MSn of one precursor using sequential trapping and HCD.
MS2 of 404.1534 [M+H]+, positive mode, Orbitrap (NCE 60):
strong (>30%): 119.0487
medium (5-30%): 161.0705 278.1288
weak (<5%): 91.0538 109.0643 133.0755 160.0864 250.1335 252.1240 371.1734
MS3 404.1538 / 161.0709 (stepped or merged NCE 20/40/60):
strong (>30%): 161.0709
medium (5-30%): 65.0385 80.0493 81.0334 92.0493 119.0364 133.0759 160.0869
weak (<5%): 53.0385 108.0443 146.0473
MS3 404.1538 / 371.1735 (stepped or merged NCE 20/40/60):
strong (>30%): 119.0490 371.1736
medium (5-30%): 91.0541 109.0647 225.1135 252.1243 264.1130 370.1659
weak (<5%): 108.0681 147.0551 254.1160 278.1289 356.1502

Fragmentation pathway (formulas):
C22H22N5OS+, minus HS gives C22H21N5O+
{"formula": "C22H21N5OS", "smiles": "Cc1ccc(C(=O)Nc2ccc3c(c2)nc(CSc2nccc(C)n2)n3C)cc1", "name": "4-methyl-N-(1-methyl-2-{[(4-methyl-2-pyrimidinyl)sulfanyl]methyl}-1H-benzimidazol-5-yl)benzamide"}
